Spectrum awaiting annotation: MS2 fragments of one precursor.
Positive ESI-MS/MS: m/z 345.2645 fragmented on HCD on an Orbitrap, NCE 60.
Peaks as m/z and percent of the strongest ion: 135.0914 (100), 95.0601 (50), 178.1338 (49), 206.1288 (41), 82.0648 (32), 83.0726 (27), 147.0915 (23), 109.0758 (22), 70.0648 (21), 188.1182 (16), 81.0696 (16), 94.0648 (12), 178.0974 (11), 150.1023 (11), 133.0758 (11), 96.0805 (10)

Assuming [M+H]+, subtracting the adduct gives 345.2645 - 1.0073 = 344.2572 Da for the neutral.
We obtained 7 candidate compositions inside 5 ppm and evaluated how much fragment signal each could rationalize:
C20H40S2 +0.2 ppm, 3%
C20H32N4O -1.1 ppm, 100%
C19H36O5 +2.8 ppm, 3%
C13H29FN10 +3.4 ppm, 77%
C17H33FN4O2 -4.4 ppm, 42%
Assigning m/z 206.1288 as C11H16N3O+ works for C20H32N4O; the same peak has no subformula in C13H29FN10.
Going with C20H32N4O here - most fragments fit it, -1.1 ppm off, RDBE 7.
Can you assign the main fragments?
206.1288 C11H16N3O+, loss of C9H17N
178.1338 C10H16N3+, loss of C10H17NO
147.0915 C9H11N2+, loss of C11H22N2O
135.0914 C8H11N2+, loss of C12H22N2O
109.0758 C6H9N2+, loss of C14H24N2O
95.0601 C5H7N2+, loss of C15H26N2O
83.0726 C5H9N+, loss of C15H24N3O
82.0648 C5H8N+, loss of C15H25N3O
70.0648 C4H8N+, loss of C16H25N3O
Portions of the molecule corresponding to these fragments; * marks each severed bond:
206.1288 *C(=O)C1CCN(C)CC1c1ccnn1C
178.1338 *C1CCN(C)CC1c1ccnn1C
109.0758 *CC(*)c1ccnn1C
95.0601 *C(*)c1ccnn1C
The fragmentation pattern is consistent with CN1CCC(C(=O)NCC2CCC3(CC2)CC3)C(c2ccnn2C)C1, formula C20H32N4O.
